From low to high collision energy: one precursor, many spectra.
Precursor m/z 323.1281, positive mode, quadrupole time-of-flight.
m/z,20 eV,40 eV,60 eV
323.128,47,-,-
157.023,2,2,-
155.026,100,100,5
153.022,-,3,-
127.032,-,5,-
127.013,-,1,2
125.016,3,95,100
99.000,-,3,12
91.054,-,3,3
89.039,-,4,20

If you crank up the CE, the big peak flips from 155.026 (C8H8ClO+) to 125.016 (C7H6Cl+).
Q: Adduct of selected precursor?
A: [M+H]+
Q: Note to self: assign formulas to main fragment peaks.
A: 155.026 C8H8ClO+, 125.016 C7H6Cl+, 99.000 C5H4Cl+, 89.039 C7H5+
Q: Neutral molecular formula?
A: C15H19ClN4O2
Q: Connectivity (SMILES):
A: C(c1ccc(Cl)cc1OC)N1CCC(O)(Cn2ccnn2)C1
